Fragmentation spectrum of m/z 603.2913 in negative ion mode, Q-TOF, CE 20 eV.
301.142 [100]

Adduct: [2M-H]-
Formula: C14H18N6O2
